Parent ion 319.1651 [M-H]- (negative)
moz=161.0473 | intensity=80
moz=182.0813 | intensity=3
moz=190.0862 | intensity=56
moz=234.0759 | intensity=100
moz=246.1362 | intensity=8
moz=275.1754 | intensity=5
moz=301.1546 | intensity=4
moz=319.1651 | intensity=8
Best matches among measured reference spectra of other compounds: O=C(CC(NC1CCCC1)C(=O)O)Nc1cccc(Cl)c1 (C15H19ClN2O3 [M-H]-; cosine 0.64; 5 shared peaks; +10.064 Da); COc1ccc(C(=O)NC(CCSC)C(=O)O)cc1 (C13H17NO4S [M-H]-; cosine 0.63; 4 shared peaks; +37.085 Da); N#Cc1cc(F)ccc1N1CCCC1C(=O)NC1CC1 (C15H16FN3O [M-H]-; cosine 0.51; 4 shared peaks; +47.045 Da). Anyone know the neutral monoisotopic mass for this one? 320.1736. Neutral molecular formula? C17H24N2O4. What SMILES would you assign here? C(CC(=O)Nc1ccc(OCC)cc1)(C(=O)O)N1CCCCC1. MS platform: Orbitrap ID-X. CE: 30% (normalized).
